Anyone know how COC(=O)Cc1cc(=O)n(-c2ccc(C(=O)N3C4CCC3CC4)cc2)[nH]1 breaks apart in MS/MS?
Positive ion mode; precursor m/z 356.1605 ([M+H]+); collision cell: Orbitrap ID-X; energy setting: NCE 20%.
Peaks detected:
- >30%: 356.1606
- 5-30%: 259.0715, 296.1398
- <5%: 153.0346
